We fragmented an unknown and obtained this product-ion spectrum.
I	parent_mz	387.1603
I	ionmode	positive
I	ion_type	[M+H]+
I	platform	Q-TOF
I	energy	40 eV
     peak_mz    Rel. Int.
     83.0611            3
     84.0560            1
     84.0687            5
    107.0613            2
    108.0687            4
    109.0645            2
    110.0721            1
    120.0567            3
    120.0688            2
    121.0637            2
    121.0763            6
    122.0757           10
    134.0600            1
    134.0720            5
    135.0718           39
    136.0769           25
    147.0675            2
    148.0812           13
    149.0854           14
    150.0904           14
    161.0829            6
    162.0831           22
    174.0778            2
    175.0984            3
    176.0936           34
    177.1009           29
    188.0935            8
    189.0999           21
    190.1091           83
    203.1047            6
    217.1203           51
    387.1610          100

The [M+H]+ assignment implies a neutral mass of 387.1603 - 1.0073 = 386.1530 Da.
formula_candidates=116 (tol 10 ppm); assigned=C18H22N6O2S; error=+1.4 ppm; rdbe=11
Fragments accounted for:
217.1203 C10H13N6+, loss of C8H10O2S
190.1091 C9H12N5+, loss of C9H11NO2S
188.0935 C9H10N5+, loss of C9H13NO2S
176.0936 C8H10N5+, loss of C10H13NO2S
161.0829 C8H9N4+, loss of C10H14N2O2S
Solution: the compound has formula C18H22N6O2S and SMILES c1c(C)ccc(C)c1S(=O)(=O)N1CCN(c2ccc3nc(C)nn3n2)CC1.
